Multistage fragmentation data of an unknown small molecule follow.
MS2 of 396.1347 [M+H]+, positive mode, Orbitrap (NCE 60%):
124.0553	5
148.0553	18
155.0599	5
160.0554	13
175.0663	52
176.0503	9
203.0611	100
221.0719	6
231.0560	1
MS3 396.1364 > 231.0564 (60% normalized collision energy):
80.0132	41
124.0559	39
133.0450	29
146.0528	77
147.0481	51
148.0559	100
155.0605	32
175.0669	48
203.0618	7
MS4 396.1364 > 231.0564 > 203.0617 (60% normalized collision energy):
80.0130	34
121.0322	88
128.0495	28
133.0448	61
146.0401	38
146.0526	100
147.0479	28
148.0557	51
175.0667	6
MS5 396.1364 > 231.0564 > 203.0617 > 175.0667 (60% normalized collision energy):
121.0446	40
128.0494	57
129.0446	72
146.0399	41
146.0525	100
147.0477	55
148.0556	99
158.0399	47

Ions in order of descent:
C21H19FN3O4+ -(C9H11NO2)-> C12H8FN2O2+ -(CO)-> C11H8FN2O+ -(CO)-> C10H8FN2+
Q: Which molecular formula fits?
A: C21H18FN3O4
Q: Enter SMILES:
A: O=C(Cn1nc(-c2ccccc2F)ccc1=O)NC(Cc1ccccc1)C(=O)O
